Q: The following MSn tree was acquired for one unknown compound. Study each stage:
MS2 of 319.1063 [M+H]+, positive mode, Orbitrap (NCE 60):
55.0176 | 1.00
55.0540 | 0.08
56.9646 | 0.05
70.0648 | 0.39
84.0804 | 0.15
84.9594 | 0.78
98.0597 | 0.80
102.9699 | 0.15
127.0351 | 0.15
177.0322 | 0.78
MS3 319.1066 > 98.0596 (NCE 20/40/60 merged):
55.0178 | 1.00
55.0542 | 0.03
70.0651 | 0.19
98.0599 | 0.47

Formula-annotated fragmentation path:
C14H15F4N2O2+ -(C9H7F4NO)-> C5H8NO+
FORMULA	C14H14F4N2O2
SMILES	O=C1CCCC(C(=O)NCc2ccc(F)cc2C(F)(F)F)N1
